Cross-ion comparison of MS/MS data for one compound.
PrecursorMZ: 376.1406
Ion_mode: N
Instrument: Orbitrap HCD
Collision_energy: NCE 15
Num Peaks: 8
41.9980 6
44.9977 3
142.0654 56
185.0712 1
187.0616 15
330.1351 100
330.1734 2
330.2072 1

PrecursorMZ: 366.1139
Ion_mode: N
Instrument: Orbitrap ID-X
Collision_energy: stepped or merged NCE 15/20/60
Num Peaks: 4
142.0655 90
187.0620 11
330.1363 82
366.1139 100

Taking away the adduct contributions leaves 331.1424 from 376.1406 as [M+HCOO]-; 331.1445 from 366.1139 as [M+Cl]-.
Formula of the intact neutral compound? C19H17N5O. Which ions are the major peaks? from the [M+Cl]- precursor, 330.1363 C19H16N5O-; 187.0620 C9H7N4O-. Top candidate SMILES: O=C(NCCc1nnc2ccccn12)Nc1cccc2ccccc12.
